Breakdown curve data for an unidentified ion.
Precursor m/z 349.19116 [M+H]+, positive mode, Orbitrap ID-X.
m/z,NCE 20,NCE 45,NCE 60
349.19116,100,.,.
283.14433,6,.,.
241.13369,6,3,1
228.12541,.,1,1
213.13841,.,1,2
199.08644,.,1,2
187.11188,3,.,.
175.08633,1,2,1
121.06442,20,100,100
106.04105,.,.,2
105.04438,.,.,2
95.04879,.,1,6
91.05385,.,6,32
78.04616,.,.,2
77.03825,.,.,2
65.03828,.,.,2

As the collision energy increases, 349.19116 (C22H25N2O2+) gives way to 121.06442 (C8H9O+) as the dominant ion.
FRAGMENTS: 121.06442 C8H9O+; 91.05385 C7H7+
FORMULA: C22H24N2O2
SMILES: COc1cccc(CN2C(=O)C3CCCC3=Nc3cc(C)c(C)cc32)c1
